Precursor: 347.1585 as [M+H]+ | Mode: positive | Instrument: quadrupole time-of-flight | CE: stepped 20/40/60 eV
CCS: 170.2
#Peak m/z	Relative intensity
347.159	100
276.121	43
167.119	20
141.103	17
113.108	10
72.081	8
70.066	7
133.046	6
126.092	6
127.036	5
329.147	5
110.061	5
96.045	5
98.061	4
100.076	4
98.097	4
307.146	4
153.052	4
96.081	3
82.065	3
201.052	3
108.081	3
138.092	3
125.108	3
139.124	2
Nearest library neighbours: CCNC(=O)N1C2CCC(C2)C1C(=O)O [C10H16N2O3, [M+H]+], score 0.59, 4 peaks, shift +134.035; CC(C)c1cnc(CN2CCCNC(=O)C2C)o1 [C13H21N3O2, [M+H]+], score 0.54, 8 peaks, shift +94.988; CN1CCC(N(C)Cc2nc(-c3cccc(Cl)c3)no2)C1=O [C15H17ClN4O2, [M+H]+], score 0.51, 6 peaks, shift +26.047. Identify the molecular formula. C16H21F3N2O3. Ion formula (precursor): C16H22F3N2O3+. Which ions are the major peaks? 276.121 C13H17F3NO2+, 141.103 C7H13N2O+, 113.108 C6H13N2+. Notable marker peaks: 70.066 = pyrrolinium (proline/pyrrolidine immonium). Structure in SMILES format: CN1CCC(N(C)CC(O)COc2ccccc2C(F)(F)F)C1=O.
